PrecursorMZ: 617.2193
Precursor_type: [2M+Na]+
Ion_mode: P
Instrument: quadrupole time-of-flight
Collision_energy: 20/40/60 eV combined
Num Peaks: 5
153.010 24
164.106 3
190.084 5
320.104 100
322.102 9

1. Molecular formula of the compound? C13H19N3O3S
2. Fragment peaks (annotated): 190.084 C9H13NNaO2+; 153.010 C4H6N2NaOS+
3. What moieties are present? methoxy, urea, thiazole
4. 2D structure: C1CC1(NC(=O)Nc1ncc(OC)s1)C1CCCCO1
